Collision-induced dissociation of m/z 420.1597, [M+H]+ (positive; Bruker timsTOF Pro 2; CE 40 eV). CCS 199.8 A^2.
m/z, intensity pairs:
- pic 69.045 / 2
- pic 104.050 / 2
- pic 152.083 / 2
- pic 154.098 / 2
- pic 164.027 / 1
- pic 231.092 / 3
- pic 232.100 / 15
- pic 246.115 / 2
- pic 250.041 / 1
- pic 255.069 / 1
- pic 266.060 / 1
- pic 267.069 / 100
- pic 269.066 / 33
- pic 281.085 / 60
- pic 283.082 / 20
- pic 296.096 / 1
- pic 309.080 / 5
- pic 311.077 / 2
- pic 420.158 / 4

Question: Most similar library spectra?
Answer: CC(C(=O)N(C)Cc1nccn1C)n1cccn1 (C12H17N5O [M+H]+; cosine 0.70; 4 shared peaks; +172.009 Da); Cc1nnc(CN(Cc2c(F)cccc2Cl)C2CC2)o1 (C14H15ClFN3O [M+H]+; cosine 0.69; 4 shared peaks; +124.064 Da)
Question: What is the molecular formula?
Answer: C23H22ClN5O
Question: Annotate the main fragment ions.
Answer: 281.085 C17H14ClN2+; 267.069 C16H12ClN2+; 232.100 C16H12N2+
Question: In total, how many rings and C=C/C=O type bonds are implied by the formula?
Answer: 15
Question: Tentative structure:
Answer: CC(C(=O)N(C)Cc1cn(-c2ccccc2)nc1-c1ccc(Cl)cc1)n1ccnc1
